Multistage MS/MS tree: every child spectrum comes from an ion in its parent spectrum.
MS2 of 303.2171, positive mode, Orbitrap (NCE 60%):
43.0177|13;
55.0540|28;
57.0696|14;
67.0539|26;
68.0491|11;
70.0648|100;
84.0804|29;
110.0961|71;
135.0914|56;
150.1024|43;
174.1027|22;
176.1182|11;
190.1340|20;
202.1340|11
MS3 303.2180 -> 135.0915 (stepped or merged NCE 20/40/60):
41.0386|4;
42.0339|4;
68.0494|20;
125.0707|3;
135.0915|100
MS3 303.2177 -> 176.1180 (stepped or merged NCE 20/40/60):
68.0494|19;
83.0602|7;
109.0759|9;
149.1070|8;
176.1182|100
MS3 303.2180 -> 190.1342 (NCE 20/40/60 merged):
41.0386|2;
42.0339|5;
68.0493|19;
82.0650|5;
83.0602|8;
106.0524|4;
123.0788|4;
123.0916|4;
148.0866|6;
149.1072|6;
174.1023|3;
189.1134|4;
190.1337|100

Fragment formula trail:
C17H27N4O+ -(C9H16N2O)-> C8H11N2+
C17H27N4O+ -(C7H13NO)-> C10H14N3+
C17H27N4O+ -(C6H11NO)-> C11H16N3+
{"adduct": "[M+H]+", "formula": "C17H26N4O", "smiles": "C1(N2CCC(Nc3cc(C)nc(C4CC4)n3)C2)CCOCC1"}
